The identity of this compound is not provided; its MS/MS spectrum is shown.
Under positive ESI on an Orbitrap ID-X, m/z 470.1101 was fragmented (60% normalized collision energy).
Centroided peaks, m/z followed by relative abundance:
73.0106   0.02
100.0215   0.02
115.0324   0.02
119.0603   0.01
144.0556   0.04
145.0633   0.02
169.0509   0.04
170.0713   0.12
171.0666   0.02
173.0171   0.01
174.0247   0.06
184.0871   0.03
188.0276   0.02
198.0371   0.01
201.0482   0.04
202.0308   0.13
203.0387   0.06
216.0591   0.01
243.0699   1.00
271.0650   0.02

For [M+H]+ the neutral molecule weighs 470.1101 - 1.0073 = 469.1028.
Neutral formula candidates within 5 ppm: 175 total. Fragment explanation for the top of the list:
C25H19N5OS2 -0.6 ppm, 100%
C23H21FN3O3PS +0.6 ppm, 100%
C19H18F3N5O4S -0.7 ppm, 100%
Rather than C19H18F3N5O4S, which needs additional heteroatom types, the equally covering C25H19N5OS2 is selected (-0.6 ppm, RDBE 19).
Sub-formulas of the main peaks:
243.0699 C12H11N4S+, loss of C13H9NOS
203.0387 C9H7N4S+, loss of C16H13NOS
202.0308 C9H6N4S+, loss of C16H14NOS
169.0509 C9H5N4+, loss of C16H15NOS2
Structural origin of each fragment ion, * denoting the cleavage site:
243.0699 *C(CC)Sc1nnc2c(n1)[nH]c1ccccc12
203.0387 *Sc1nnc2c(n1)[nH]c1ccccc12
202.0308 *Sc1nnc2c(n1)[nH]c1ccccc12
169.0509 *c1nnc2c(n1)[nH]c1ccccc12
Taken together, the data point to inauhzin (C25H19N5OS2; n1nc2c(nc1SC(CC)C(=O)N1c3ccccc3Sc3ccccc31)[nH]c1ccccc12).
Can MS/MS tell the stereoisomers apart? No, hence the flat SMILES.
